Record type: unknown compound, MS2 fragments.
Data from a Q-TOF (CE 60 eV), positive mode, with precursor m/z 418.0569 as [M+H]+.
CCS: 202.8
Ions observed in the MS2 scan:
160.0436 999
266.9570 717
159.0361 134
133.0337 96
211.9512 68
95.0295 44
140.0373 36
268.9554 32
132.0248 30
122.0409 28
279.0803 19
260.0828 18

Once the [M+H]+ adduct is accounted for, M = 418.0569 - 1.0073 = 417.0496 Da.
Elemental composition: C19H17BrFN3O2, +1.9 ppm, RDBE 12.
Major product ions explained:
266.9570 C10H5BrFN2O+, loss of C9H13NO
160.0436 C9H5FN2+, loss of C10H13BrNO2
159.0361 C9H4FN2+, loss of C10H14BrNO2
140.0373 C9H4N2+, loss of C10H14BrFNO2
95.0295 C6H4F+, loss of C13H14BrN3O2
Which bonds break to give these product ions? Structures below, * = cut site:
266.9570 *C(=O)c1nn(-c2ccccc2F)cc1Br
160.0436 *c1cn(-c2ccccc2F)nc1*
159.0361 *c1cn(-c2ccccc2F)nc1*
95.0295 *c1ccccc1F
Answer: C19H17BrFN3O2, CCCOc1ccccc1NC(=O)c1nn(-c2ccccc2F)cc1Br
